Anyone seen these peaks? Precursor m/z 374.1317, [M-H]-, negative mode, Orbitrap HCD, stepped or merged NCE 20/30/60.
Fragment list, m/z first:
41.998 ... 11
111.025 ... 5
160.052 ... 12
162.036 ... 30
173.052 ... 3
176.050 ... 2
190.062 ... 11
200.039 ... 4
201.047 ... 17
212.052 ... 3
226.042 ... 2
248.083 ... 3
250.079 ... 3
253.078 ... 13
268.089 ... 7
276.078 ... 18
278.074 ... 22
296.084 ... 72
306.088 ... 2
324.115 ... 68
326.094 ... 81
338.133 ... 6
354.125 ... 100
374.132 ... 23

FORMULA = C19H19F2N3O3
SMILES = O=C(NCc1nc2c(c(=O)[nH]1)COCC2)C1(c2c(F)cccc2F)CCC1
